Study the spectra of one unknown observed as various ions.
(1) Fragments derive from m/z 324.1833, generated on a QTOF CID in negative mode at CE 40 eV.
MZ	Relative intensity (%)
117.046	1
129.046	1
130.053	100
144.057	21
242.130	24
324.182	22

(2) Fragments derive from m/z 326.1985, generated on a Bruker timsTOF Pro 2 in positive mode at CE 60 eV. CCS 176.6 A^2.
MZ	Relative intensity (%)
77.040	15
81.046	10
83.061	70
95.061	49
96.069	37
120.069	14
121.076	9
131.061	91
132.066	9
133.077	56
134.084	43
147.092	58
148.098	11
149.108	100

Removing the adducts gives 325.1906 from 324.1833 as [M-H]-; 325.1912 from 326.1985 as [M+H]+.
{"formula": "C18H23N5O", "fragments": "from the [M+H]+ precursor, 149.108 C9H13N2+; 147.092 C9H11N2+; 133.077 C8H9N2+; 131.061 C8H7N2+; 83.061 C4H7N2+", "smiles": "Cn1ccnc1C(NCc1ccc2cn[nH]c2c1)C1CCOCC1"}
